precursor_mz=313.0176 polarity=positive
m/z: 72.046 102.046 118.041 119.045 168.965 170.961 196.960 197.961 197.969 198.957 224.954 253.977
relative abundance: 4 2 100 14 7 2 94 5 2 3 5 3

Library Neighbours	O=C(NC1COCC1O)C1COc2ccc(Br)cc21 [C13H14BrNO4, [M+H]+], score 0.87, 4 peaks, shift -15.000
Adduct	[M+H]+
Neutral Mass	312.0110
Formula	C12H13BrN2O3
Fragments	224.954 C9H6BrO2+; 196.960 C8H6BrO+; 168.965 C7H6Br+; 118.041 C8H6O+; 72.046 C3H6NO+
Smiles	NC(=O)CCNC(=O)C1Cc2cc(Br)ccc2O1
Instrument	Bruker timsTOF Pro 2
Collision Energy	40 eV
Ccs	166.7
